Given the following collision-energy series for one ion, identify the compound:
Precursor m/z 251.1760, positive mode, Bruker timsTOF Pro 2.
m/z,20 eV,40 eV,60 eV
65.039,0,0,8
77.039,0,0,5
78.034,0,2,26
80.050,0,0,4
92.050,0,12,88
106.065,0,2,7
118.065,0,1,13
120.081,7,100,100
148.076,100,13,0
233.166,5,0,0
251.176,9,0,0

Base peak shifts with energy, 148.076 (C9H10NO+) first, then 120.081 (C8H10N+) at the top of the ramp.
- Which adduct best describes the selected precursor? [M+H]+
- Which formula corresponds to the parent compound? C14H22N2O2
- Give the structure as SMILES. CC(C)C(O)CNC(=O)CCCc1ccccn1
